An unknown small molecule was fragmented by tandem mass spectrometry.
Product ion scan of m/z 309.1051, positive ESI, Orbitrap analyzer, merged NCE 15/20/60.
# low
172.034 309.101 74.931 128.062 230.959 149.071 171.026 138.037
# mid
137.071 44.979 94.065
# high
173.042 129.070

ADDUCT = [M+H]+
FORMULA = C18H16N2OS
SMILES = c1ccccc1NC(=O)NCc1ccccc1-c1ccsc1
NAME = 1-phenyl-3-(2-(thiophen-3-yl)benzyl)urea
